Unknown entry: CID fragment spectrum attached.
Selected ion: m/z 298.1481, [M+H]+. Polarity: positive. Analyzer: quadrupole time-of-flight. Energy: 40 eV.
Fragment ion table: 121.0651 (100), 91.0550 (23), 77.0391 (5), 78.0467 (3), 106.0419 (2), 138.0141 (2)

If [M+H]+ is correct, the neutral compound is 298.1481 - 1.0073 = 297.1408 Da.
formula_candidates=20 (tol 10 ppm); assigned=C15H23NO3S; error=+3.2 ppm; rdbe=5
Subformula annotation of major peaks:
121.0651 C8H9O+, loss of C7H15NO2S
91.0550 C7H7+, loss of C8H17NO3S; benzyl/tropylium
77.0391 C6H5+, loss of C9H19NO3S; phenyl
This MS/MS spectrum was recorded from COc1cccc(CS(=O)C(C)C(=O)NC(C)(C)C)c1, which has the formula C15H23NO3S.
